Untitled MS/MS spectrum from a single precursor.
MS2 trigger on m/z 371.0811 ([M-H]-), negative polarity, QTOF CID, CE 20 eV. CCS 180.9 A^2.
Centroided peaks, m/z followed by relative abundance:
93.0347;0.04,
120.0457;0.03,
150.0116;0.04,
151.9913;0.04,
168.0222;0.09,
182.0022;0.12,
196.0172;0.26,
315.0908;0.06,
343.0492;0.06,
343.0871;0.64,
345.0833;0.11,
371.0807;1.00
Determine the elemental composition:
C19H17ClN2O4
Structure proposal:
O=C(CN1C(=O)COc2ccc(Cl)cc21)NC1CCOc2ccccc21
